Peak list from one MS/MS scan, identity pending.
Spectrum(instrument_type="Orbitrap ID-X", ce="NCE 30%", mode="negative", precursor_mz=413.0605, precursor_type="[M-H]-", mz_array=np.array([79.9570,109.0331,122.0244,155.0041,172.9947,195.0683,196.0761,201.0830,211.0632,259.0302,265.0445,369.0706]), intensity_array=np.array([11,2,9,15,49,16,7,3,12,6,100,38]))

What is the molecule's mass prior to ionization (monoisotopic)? 414.0686. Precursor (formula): C20H14FN2O5S-. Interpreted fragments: 369.0706 C19H14FN2O3S-, 196.0761 C13H10NO-, 172.9947 C6H4FNO2S-, 155.0041 C6H5NO2S-, 79.9570 O3S-. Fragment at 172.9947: C6H4FNO2S-. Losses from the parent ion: CO2 (carbon dioxide) to 369.0706. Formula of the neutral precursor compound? C20H15FN2O5S. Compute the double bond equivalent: 14. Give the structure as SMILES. O=C(O)c1ccccc1C(=O)Nc1ccc(S(=O)(=O)Nc2ccc(F)cc2)cc1.
